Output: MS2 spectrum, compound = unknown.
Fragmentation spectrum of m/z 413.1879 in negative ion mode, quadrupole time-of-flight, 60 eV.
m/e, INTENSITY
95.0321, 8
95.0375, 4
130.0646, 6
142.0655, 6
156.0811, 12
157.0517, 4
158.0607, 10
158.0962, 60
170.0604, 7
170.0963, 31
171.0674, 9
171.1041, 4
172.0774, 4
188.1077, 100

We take [M+HCOO]-, so the intact neutral weighs 413.1879 - 44.9982 = 368.1897 Da.
Of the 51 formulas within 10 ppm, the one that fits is C22H25FN2O2 (-0.8 ppm, RDBE 11).
Product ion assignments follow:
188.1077 C12H14NO-, loss of C11H12FNO3
170.0963 C12H12N-, loss of C11H14FNO4
158.0962 C11H12N-, loss of C12H14FNO4
158.0607 C10H8NO-, loss of C13H18FNO3
156.0811 C11H10N-, loss of C12H16FNO4
Give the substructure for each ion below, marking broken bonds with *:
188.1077 *N1CC2(CCOCC2)c2ccccc21
158.0607 *c1ccccc1CNC(=O)C(*)C
Record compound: 2-{1,2-dihydrospiro[indole-3,4'-oxan]-1-yl}-N-[(2-fluorophenyl)methyl]propanamide [C22H25FN2O2] CC(C(=O)NCc1ccccc1F)N1CC2(CCOCC2)c2ccccc21
